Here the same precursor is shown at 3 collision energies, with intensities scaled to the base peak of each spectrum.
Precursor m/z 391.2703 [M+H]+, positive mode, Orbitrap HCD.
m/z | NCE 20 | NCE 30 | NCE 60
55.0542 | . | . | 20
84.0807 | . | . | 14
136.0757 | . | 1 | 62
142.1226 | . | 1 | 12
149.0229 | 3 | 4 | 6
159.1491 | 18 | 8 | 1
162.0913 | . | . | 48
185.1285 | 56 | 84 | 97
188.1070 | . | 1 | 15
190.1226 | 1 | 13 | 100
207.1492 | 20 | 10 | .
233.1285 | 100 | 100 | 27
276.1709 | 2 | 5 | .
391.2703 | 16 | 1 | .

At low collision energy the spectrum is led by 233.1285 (C13H17N2O2+); at high energy, 190.1226 (C12H16NO+) takes over.
Fragment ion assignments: 233.1285 C13H17N2O2+, 207.1492 C12H19N2O+, 190.1226 C12H16NO+, 188.1070 C12H14NO+, 185.1285 C9H17N2O2+, 162.0913 C10H12NO+, 159.1491 C8H19N2O+, 142.1226 C8H16NO+. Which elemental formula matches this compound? C21H34N4O3. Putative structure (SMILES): CC1(C)CN(CCNC(=O)NC2CCN(c3ccccc3OC)CC2)CCO1.
